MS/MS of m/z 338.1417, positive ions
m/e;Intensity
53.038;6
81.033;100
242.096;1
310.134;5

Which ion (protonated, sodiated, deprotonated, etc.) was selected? [M+H]+
What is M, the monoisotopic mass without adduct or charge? 337.1348
Formula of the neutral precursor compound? C17H23NO4S
Q: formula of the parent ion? C17H24NO4S+
Canonical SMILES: CCOc1ccc(C(C)(C)C)cc1S(=O)(=O)NCc1ccco1
Instrument: Orbitrap ID-X
Collision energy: NCE 30%
